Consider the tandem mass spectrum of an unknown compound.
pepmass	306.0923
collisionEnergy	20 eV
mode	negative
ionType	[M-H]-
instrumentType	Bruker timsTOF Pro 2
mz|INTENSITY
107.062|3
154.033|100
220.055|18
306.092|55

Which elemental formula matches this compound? C14H17N3O3S
SMILES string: CCc1ccsc1C(=O)Nc1ccn(C(C)(C)C(=O)O)n1
